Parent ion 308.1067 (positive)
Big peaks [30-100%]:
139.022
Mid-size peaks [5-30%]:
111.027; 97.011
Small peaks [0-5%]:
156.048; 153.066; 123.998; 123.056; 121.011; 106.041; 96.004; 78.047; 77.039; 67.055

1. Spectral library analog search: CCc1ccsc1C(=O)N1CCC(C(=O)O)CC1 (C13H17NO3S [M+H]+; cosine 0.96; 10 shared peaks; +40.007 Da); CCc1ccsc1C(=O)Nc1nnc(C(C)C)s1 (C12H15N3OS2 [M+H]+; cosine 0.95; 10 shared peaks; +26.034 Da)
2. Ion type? [M+H]+
3. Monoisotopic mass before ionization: 307.0991
4. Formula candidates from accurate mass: C14H17N3O3S (+1.2 ppm), C13H19ClFNO4 (+2.5 ppm), C12H22NO4PS (-4.2 ppm), C14H17F4NS (-7.7 ppm), C12H16F3N3OS (+9.1 ppm); 47 CHNOPSFCl formulas within 10 ppm
5. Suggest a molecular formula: C14H17N3O3S
6. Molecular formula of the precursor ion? C14H18N3O3S+
7. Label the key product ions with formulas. 139.022 C7H7OS+, 111.027 C6H7S+, 97.011 C5H5S+
8. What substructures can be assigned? amide, thiophene
9. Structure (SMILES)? CCc1ccsc1C(=O)NC1(c2ncon2)CCOCC1
10. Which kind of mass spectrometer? Bruker timsTOF Pro 2
11. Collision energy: stepped 20/40/60 eV
12. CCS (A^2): 166.0
